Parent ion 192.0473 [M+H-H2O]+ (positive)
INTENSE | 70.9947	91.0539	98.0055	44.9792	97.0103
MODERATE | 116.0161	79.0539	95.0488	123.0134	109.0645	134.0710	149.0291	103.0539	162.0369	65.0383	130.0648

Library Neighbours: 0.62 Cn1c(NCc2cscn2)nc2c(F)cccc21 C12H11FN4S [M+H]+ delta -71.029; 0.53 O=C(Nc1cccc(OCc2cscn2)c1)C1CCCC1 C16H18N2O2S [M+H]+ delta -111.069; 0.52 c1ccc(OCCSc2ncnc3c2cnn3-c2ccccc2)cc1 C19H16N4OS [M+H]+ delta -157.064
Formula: C10H11NO2S
Precursor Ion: C10H10NOS+
Groups: carboxylic acid; thiazole
Smiles: O=C(O)C1C2CCC1(c1cscn1)C2
Instrument: Orbitrap ID-X
Collision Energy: NCE 60
